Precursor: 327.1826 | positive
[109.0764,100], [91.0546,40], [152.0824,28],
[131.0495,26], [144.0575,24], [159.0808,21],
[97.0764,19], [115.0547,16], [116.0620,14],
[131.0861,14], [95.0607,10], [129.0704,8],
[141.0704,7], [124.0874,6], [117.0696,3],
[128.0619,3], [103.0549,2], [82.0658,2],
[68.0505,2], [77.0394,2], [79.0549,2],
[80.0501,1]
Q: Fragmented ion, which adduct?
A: [M+H]+
Q: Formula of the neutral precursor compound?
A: C18H22N4O2
Q: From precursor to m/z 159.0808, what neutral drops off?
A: C7H12N4O
Q: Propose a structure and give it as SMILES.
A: c12ccccc1c(C)c(C(C)NC(=O)NCc1cc(C)nn1C)o2
Q: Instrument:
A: Bruker timsTOF Pro 2
Q: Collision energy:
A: 60 eV
Q: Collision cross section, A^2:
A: 172.4
